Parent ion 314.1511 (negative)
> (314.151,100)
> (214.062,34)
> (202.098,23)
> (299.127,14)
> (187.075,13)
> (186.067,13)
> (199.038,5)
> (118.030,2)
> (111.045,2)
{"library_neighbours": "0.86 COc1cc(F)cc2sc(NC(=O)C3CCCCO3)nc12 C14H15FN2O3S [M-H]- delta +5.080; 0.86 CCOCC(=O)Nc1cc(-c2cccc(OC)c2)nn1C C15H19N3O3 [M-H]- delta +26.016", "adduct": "[M-H]-", "candidate_formulas": "C8H23FN7O3P (-0.1 ppm), C17H21N3O3 (+0.3 ppm), C14H25ClF3NO (+2.2 ppm), C12H21F4N3O2 (+4.4 ppm); 17 CHNOPSFCl formulas within 5 ppm", "formula": "C17H21N3O3", "precursor_ion": "C17H20N3O3-", "fragments": "299.127 C16H17N3O3-; 214.062 C11H8N3O2-; 202.098 C11H12N3O-", "rdbe": "9", "smiles": "C1COCCC1C(=O)Nc1cc(-c2cccc(OC)c2)nn1C", "instrument": "Orbitrap ID-X", "collision_energy": "stepped or merged NCE 20/45/60"}
